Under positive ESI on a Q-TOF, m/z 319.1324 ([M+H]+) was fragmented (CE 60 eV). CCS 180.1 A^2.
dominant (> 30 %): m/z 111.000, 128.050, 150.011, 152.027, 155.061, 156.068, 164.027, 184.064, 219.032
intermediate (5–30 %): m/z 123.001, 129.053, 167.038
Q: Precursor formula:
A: C16H20ClN4O+
Q: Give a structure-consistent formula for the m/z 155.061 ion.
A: C10H7N2+
Q: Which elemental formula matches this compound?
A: C16H19ClN4O
Q: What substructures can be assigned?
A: amide, secondary amine, benzene ring, pyrrolidine, pyrazole, aryl chloride
Q: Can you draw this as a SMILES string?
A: Cc1c(C(=O)N(C)C2CCNC2)cnn1-c1ccccc1Cl
